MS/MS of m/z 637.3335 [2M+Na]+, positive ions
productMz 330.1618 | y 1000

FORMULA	C16H25N3OS
RDBE	6
INSTRUMENT	Bruker timsTOF Pro 2
COLLISION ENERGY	20 eV
CCS	244.6
